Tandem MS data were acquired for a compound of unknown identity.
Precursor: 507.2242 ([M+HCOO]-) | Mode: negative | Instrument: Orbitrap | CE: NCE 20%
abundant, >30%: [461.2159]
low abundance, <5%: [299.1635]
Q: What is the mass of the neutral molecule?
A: 462.2254
Q: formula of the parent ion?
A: C26H35O10-
Q: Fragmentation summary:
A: 461.2159 C25H33O8-
Q: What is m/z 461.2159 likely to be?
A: C25H33O8-
Q: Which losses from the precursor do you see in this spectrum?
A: CH2O2 (formic acid from the adduct) to 461.2159
Q: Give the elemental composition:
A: C25H34O8
Q: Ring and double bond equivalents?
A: 9
Q: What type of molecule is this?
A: Linear diarylheptanoids
Q: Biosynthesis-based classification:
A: Shikimates and Phenylpropanoids; Diarylheptanoids
Q: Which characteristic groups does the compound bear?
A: phenol, alcohol, glycoside, benzene ring
Q: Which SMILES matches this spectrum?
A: OCC1OC(OC(CCCCc2ccc(O)cc2)CCc2ccc(O)cc2)C(O)C(O)C1O
Q: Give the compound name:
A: (2r,3r,4s,5s,6r)-2-[1,7-bis(4-hydroxyphenyl)heptan-3-yloxy]-6-(hydroxymethyl)oxane-3,4,5-triol
